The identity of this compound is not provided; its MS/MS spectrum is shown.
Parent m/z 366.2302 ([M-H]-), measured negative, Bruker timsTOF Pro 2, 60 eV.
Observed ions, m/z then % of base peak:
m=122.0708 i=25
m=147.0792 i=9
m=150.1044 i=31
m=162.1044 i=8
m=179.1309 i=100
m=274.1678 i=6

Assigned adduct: [M-H]-. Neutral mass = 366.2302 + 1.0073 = 367.2375 Da.
Exam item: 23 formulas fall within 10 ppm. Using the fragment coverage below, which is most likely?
C21H29N5O +0.7 ppm, 100%
C18H30FN5O2 -2.4 ppm, 100%
C19H34N3O2P -3.8 ppm, 100%
C20H34ClN3O -4.3 ppm, 100%
Parsimony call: C21H29N5O (+0.7 ppm, RDBE 10) beats C18H30FN5O2, which covers the fragments equally but needs more heteroatom kinds.
Key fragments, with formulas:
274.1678 C14H20N5O-, loss of toluene (C7H8)
179.1309 C9H15N4-, loss of C12H13NO
162.1044 C9H12N3-, loss of C12H16N2O
150.1044 C8H12N3-, loss of C13H16N2O
122.0708 C6H8N3-, loss of C15H20N2O
Suggested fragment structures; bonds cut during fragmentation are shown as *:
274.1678 *N1CCCC1C(=O)N1CCC(c2n[nH]c(CC)n2)CC1
179.1309 *N1CCC(c2n[nH]c(CC)n2)CC1
162.1044 *CCC(CC*)c1n[nH]c(CC)n1
Verdict: c1cccc(CN2CCCC2C(=O)N2CCC(c3n[nH]c(CC)n3)CC2)c1 (formula C21H29N5O).
